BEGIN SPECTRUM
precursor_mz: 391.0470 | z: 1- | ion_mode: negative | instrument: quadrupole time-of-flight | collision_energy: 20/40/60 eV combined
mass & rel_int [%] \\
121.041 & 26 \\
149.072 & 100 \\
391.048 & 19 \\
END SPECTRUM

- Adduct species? [M-H]-
- Assigned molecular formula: C18H18BrFN2O2
- Main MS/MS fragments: 149.072 C8H9N2O-, 121.041 C6H5N2O-
- Anyone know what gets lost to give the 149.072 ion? C10H8BrFO
- Structure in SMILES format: CC(CC(=O)N1CCCc2cc[nH]c(=O)c21)c1ccc(F)c(Br)c1
